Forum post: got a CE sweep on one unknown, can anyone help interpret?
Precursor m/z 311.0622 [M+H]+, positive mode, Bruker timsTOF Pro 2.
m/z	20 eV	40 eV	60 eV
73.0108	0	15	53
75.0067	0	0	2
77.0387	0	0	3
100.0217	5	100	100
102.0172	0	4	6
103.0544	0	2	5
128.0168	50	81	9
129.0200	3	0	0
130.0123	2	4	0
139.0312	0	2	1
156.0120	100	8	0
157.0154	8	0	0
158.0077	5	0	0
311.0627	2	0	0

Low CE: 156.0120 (C6H6NO2S+) most intense. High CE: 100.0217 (C4H6NS+) most intense.
1. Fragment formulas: 156.0120 C6H6NO2S+; 128.0168 C5H6NOS+; 100.0217 C4H6NS+
2. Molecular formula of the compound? C14H15ClN2O2S
3. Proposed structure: Cc1csc(=O)n1CC(=O)NCCc1cccc(Cl)c1
